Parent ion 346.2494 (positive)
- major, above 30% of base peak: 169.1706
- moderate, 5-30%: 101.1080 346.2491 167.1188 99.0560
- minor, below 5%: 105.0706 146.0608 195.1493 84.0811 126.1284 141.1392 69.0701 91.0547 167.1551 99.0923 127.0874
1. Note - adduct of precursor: [M+H]+
2. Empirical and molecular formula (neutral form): C20H31N3O2
3. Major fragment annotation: 169.1706 C10H21N2+; 167.1188 C9H15N2O+; 101.1080 C5H13N2+
4. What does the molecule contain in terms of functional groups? methoxy; tertiary amine; urea; benzene ring
5. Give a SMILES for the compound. COCc1ccccc1CNC(=O)N1CCCN(C2CCCC2)CC1
6. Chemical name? 4-cyclopentyl-N-{[2-(methoxymethyl)phenyl]methyl}-1,4-diazepane-1-carboxamide
7. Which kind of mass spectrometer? Bruker timsTOF Pro 2
8. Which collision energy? 20/40/60 eV combined
9. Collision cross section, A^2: 179.2
